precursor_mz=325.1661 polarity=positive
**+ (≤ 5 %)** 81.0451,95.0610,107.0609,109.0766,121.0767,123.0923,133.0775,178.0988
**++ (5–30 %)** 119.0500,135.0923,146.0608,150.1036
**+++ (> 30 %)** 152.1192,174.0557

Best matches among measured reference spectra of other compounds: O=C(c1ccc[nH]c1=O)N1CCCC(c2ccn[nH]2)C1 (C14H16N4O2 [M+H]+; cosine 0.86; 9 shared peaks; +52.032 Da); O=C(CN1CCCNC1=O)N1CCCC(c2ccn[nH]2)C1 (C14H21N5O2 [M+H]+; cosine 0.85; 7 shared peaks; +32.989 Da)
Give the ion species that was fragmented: [M+H]+
Formulas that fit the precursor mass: C18H20N4O2 (+0.6 ppm), C11H20N10S (-1.5 ppm), C14H26ClFN2O3 (-8.6 ppm); 33 CHNOPSFCl formulas within 10 ppm
Anyone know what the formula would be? C18H20N4O2
Which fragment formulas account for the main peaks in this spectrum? 178.0988 C9H12N3O+, 174.0557 C10H8NO2+, 152.1192 C8H14N3+, 150.1036 C8H12N3+, 146.0608 C9H8NO+, 135.0923 C8H11N2+, 95.0610 C5H7N2+, 81.0451 C4H5N2+
What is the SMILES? COc1ccc2[nH]c(C(=O)N3CCC(c4ccn[nH]4)CC3)cc2c1
MS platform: Bruker timsTOF Pro 2
Energy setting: 40 eV
Collision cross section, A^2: 179.9
